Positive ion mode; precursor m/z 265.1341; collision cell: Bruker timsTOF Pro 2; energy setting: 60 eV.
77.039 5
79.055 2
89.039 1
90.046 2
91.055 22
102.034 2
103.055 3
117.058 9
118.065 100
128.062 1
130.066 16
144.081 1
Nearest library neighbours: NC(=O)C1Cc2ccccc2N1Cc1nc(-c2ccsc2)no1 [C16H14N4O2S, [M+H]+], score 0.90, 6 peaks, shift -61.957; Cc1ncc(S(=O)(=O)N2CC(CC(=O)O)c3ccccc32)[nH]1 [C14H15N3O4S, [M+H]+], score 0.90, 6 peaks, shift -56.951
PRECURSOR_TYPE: [M+H]+
Molecular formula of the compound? C17H16N2O
Output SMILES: N#Cc1ccc(OCCN2CCc3ccccc32)cc1
